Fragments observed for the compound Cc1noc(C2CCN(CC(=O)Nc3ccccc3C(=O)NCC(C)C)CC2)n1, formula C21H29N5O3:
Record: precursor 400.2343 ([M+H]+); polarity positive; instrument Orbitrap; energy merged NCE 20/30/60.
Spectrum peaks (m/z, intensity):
180.113 100 C9H14N3O+
69.044 19 C3H5N2+
137.071 18 C7H9N2O+
96.080 12 C6H10N+
327.145 11 C17H19N4O3+
400.234 9 C21H30N5O3+
86.060 3 C4H8NO+
128.070 2
